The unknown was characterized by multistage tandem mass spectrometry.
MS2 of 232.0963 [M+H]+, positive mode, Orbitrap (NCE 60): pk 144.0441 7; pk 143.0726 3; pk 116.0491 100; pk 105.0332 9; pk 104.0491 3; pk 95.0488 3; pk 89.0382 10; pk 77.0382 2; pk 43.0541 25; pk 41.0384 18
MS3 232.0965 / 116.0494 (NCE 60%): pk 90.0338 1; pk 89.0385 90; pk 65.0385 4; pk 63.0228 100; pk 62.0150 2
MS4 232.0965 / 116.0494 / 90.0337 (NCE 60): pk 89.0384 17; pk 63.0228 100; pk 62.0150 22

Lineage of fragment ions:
C13H14NO3+, minus C5H8O3 gives C8H6N+, minus C2H2 gives C6H4N+
1. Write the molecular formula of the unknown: C13H13NO3
2. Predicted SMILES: CC(C)c1oc(-c2ccccc2)nc1C(=O)O
